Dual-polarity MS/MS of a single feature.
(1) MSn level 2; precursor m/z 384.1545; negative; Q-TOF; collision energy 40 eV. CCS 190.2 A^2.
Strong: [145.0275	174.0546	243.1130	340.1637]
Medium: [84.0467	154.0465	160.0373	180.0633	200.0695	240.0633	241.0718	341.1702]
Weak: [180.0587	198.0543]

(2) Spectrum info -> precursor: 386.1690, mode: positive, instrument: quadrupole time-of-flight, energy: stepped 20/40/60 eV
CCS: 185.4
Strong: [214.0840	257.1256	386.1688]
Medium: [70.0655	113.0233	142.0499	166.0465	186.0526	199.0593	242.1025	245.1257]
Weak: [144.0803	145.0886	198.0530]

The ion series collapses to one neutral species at 385.1618 from 384.1545 as [M-H]-, 385.1617 from 386.1690 as [M+H]+.
1. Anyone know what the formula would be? C18H22F3N3O3
2. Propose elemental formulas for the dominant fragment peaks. from the [M+H]+ precursor, 257.1256 C13H16F3N2+; 245.1257 C12H16F3N2+; 214.0840 C11H11F3N+; 166.0465 C9H6F2N+; 70.0655 C4H8N+
3. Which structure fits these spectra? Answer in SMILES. CN1CCN(c2ccc(C(F)(F)F)cc2CNC(=O)C2(C(=O)O)CC2)CC1
4. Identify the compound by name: 1-({[2-(4-methylpiperazin-1-yl)-5-(trifluoromethyl)phenyl]methyl}carbamoyl)cyclopropane-1-carboxylic acid
